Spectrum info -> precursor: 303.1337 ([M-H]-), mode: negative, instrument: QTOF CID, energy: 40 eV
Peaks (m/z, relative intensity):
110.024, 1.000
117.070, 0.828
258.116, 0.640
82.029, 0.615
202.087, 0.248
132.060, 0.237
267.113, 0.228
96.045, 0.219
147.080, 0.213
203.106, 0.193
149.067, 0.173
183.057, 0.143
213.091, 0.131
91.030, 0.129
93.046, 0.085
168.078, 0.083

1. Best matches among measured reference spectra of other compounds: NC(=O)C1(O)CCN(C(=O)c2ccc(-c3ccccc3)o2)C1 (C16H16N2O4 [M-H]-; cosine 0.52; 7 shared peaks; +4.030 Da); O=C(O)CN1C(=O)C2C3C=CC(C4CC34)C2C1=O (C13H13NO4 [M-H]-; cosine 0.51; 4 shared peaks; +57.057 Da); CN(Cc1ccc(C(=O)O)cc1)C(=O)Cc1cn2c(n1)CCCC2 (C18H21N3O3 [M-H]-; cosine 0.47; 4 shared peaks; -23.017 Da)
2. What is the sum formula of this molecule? C16H20N2O4
3. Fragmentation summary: 267.113 C16H15N2O2-, 202.087 C12H12NO2-, 147.080 C10H11O-, 132.060 C9H8O-, 117.070 C9H9-, 110.024 C5H4NO2-, 96.045 C5H6NO-, 82.029 C4H4NO-
4. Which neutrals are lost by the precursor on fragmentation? H4O2 (two waters) to 267.113
5. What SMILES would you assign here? COc1cccc(C2(C(=O)N3CCC(O)(C(N)=O)C3)CC2)c1
6. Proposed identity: 3-hydroxy-1-[1-(3-methoxyphenyl)cyclopropanecarbonyl]pyrrolidine-3-carboxamide
